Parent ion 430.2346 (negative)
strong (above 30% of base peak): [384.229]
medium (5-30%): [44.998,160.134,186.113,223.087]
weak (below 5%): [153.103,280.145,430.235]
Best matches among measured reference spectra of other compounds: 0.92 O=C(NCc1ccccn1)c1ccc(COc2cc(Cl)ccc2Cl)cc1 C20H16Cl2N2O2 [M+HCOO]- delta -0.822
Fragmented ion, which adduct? [M+HCOO]-
Monoisotopic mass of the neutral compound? 385.2365
Candidate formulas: C22H31N3O3 (-0.4 ppm), C13H33FN7O3P (-0.7 ppm), C18H35F3NO2P (+1.7 ppm), C16H32N7O2P (+2.3 ppm), C19H38ClF2NS (-4.6 ppm); 21 CHNOPSFCl formulas within 5 ppm
Which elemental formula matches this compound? C22H31N3O3
Top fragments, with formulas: 384.229 C22H30N3O3-; 223.087 C14H11N2O-; 186.113 C9H16NO3-; 160.134 C8H18NO2-
Assigned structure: CC(NC(=O)NC(CO)CC(O)C(C)(C)C)c1ccc(-c2ccncc2)cc1
Compound: 3-(1,4-dihydroxy-5,5-dimethylhexan-2-yl)-1-{1-[4-(pyridin-4-yl)phenyl]ethyl}urea
MS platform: Orbitrap ID-X
Collision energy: 20% (normalized)
